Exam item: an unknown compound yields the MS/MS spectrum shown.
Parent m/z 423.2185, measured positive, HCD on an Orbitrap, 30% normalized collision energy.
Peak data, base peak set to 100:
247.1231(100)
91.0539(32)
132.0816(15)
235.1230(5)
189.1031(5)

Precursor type [M+H]+; M(neutral) = 423.2185 - 1.0073 = 422.2112 Da.
Even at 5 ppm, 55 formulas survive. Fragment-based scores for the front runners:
C14H25F3N10O2 -0.4 ppm, 100%
C24H27FN4O2 -1.4 ppm, 100%
C25H31N2O2P -2.6 ppm, 100%
The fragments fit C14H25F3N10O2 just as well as C24H27FN4O2, but the true formula is C24H27FN4O2 (-1.4 ppm, RDBE 13).
The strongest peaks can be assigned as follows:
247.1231 C17H15N2+, loss of C7H13FN2O2
235.1230 C16H15N2+, loss of C8H13FN2O2
189.1031 C8H14FN2O2+, loss of C16H14N2
132.0816 C6H11FNO+, loss of C18H17N3O
91.0539 C7H7+, loss of C17H21FN4O2; benzyl/tropylium
Note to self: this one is O=C(CN1CCC(F)(CO)C1)NCc1cn(Cc2ccccc2)nc1-c1ccccc1, C24H27FN4O2.
